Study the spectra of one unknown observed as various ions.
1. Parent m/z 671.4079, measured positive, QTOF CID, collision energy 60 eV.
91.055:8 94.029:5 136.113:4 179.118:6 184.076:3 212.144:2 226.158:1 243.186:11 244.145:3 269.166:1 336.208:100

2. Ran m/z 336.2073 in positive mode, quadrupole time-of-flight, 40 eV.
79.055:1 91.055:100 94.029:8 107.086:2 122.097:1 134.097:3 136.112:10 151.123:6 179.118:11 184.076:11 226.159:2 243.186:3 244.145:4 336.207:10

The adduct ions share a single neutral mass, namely 335.2003 from 671.4079 as [2M+H]+; 335.2000 from 336.2073 as [M+H]+.
Write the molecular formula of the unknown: C21H25N3O. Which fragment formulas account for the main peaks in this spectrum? from the [M+H]+ precursor, 184.076 C12H10NO+; 179.118 C10H15N2O+; 136.112 C9H14N+; 94.029 C5H4NO+; 91.055 C7H7+. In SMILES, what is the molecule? O=C(c1cc[nH]c1)N1CC2CCC1C1CN(Cc3ccccc3)CC21.
